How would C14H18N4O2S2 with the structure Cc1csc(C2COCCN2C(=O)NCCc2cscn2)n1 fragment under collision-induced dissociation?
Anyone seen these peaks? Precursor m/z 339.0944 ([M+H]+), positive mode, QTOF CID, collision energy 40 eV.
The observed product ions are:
86.061 19 C4H8NO+
100.022 100 C4H6NS+
112.022 19 C5H6NS+
142.033 8 C6H8NOS+
155.028 18 C6H7N2OS+
185.075 6 C8H13N2OS+
211.054 3 C9H11N2O2S+
CCS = 174.4
